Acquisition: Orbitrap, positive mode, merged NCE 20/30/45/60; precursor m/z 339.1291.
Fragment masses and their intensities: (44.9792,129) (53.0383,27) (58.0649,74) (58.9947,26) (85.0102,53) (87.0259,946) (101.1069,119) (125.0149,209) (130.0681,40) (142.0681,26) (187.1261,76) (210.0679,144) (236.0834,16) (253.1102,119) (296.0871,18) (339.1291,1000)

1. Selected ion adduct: [M+H]+
2. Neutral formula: C17H23ClN2OS
3. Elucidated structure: O=C(Cc1ccccc1Cl)N1CCCN(C2CCSC2)CC1
